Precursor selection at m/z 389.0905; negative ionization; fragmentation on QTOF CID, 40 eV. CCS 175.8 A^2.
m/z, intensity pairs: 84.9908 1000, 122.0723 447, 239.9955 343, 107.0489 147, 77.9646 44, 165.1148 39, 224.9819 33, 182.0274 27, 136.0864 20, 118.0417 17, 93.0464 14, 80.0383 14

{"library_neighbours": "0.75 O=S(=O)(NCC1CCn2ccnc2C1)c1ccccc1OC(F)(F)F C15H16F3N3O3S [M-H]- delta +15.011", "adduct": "[M-H]-", "candidate_formulas": "C15H17F3N4O3S (+1.1 ppm), C12H19ClN8O3S (-3.0 ppm), C12H17Cl2FN10 (-5.4 ppm), C12H21F2N2O8P (-6.6 ppm), C19H19ClF4O2 (-8.2 ppm); 177 CHNOPSFCl formulas within 10 ppm", "formula": "C15H17F3N4O3S", "precursor_ion": "C15H16F3N4O3S-", "fragments": "239.9955 C7H5F3NO3S-; 122.0723 C6H8N3-; 84.9908 CF3O-", "rdbe": "8", "name": "2-(1H-imidazol-2-yl)-1-methyl-4-[2-(trifluoromethoxy)benzenesulfonyl]piperazine", "smiles": "CN1CCN(S(=O)(=O)c2ccccc2OC(F)(F)F)CC1c1ncc[nH]1"}
